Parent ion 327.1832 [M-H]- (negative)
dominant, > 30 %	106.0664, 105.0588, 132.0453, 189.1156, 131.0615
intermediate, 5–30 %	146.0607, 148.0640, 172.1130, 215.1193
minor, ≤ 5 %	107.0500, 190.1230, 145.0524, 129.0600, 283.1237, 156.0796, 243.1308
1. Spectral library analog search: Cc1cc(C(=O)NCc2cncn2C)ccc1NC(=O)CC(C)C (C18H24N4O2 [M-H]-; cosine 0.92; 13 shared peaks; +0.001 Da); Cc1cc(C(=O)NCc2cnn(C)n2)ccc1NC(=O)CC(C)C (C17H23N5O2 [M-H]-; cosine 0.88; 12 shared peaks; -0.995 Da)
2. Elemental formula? C18H24N4O2
3. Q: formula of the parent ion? C18H23N4O2-
4. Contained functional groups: amide, benzene ring, pyrazole
5. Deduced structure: Cc1cc(C(=O)NCc2ccnn2C)ccc1NC(=O)CC(C)C
6. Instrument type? Bruker timsTOF Pro 2
7. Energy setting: 60 eV
8. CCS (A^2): 193.7
